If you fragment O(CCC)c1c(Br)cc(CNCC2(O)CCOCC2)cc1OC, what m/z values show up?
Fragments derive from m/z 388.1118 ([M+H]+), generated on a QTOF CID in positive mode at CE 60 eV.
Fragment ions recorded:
m_z: [78.0464, 121.0290, 135.0437, 168.9662, 171.9519, 199.9461, 214.9698]
height: [6, 28, 7, 5, 61, 58, 100]
ion: ["C6H6+", null, null, "C7H6Br+", "C6H5BrO+", "C7H5BrO2+", "C8H8BrO2+"]
